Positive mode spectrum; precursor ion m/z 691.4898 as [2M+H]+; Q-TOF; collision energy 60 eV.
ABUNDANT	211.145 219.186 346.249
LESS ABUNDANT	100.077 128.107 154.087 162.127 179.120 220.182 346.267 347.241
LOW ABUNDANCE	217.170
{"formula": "C20H31N3O2", "groups": "amide; methoxy; secondary amine; tertiary amine; benzene ring; pyrrolidine", "smiles": "COC1CNC(C(=O)N2CCCN(CCCc3ccccc3)CC2)C1", "name": "1-[(2R,4S)-4-methoxypyrrolidine-2-carbonyl]-4-(3-phenylpropyl)-1,4-diazepane"}
